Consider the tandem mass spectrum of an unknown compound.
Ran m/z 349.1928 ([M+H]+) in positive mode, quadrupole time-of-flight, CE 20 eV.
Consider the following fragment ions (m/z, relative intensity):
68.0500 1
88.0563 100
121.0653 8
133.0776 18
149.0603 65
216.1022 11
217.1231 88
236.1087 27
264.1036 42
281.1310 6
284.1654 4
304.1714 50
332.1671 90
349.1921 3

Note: [M+H]+ assumed; M = 349.1928 - 1.0073 = 348.1855 Da.
formula_candidates=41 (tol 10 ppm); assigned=C19H25FN2O3; error=+1.7 ppm; rdbe=8
Assign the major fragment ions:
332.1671 C19H23FNO3+, loss of ammonia (H3N)
304.1714 C18H23FNO2+, loss of formamide (or NH3 + CO) (CH3NO)
264.1036 C14H15FNO3+, loss of C5H11N
236.1087 C13H15FNO2+, loss of C6H11NO
88.0563 C4H7FN+, loss of C15H19NO3
Correct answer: NC(=O)C1CC(F)CN1C(=O)CCc1cccc(OC2CCCC2)c1 with formula C19H25FN2O3
